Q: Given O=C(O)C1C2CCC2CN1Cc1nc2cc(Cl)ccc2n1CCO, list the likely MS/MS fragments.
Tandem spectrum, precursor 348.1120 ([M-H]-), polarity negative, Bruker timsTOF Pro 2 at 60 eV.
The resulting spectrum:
260.0973,28 232.0649,4 230.0493,21 216.0319,4 179.0392,2 177.0229,7 176.0025,27 165.0222,87 164.0148,100 151.0069,38 135.9956,14 129.0462,15 115.0299,9 111.0004,4
Collision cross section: 181.9
